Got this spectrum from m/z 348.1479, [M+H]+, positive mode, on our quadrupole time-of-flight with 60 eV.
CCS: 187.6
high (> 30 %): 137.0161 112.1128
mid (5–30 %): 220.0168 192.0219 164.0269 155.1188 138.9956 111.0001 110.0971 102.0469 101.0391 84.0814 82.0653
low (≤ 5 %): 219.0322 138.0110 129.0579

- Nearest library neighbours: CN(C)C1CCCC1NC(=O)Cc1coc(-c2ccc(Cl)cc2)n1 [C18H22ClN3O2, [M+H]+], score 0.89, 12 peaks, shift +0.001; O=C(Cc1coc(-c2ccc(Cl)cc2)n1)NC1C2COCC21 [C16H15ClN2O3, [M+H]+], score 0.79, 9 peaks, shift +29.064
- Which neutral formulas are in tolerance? C18H22ClN3O2 (+1.6 ppm), C10H23F2N5O4S (-9.4 ppm), C10H23ClFN5O5 (+9.9 ppm); 64 CHNOPSFCl formulas within 10 ppm
- From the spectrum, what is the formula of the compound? C18H22ClN3O2
- Precursor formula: C18H23ClN3O2+
- Seeing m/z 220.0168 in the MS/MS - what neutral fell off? C7H16N2
- What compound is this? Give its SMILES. CCN1CCC(NC(=O)Cc2coc(-c3ccc(Cl)cc3)n2)CC1
